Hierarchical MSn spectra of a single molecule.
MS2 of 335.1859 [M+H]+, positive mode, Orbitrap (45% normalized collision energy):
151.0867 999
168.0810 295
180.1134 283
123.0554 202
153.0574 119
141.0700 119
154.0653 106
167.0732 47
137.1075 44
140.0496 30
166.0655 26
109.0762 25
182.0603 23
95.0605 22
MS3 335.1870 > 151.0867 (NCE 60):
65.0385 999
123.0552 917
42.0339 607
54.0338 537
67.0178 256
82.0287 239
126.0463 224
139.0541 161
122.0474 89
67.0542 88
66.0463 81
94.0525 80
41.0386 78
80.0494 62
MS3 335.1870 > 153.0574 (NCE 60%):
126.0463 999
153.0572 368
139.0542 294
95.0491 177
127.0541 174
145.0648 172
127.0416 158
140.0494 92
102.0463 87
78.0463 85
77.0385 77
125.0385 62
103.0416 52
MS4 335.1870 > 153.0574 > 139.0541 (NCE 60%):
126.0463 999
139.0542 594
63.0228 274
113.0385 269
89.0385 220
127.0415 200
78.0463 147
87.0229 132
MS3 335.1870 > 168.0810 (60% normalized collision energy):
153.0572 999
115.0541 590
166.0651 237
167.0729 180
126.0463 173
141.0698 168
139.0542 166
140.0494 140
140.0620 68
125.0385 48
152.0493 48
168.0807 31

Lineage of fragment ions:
C20H23N4O+ -(C12H12N2)-> C8H11N2O+
C20H23N4O+ -(C9H16N3O)-> C11H7N+ -(N)-> C11H7+
C20H23N4O+ -(C8H13N3O)-> C12H10N+
Formula	C20H22N4O
Name	4-[1-(1-ethyl-3,5-dimethyl-1H-pyrazole-4-carbonyl)-1,2,3,6-tetrahydropyridin-4-yl]benzonitrile
Smiles	CCn1nc(C)c(C(=O)N2CC=C(c3ccc(C#N)cc3)CC2)c1C
